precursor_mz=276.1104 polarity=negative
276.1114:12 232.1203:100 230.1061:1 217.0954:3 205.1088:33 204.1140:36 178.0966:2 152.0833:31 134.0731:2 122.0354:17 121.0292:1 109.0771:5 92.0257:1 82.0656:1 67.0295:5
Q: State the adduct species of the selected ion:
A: [M-H]-
Q: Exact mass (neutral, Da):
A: 277.1175
Q: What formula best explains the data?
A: C12H15N5O3
Q: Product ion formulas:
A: 232.1203 C11H14N5O-; 152.0833 C7H10N3O-; 122.0354 C5H4N3O-
Q: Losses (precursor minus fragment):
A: CO2 (carbon dioxide) to 232.1203
Q: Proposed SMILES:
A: CCCn1nccc1C(=O)Nc1cnn(CC(=O)O)c1
Q: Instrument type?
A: Bruker timsTOF Pro 2
Q: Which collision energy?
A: 20 eV
Q: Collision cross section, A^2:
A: 173.8
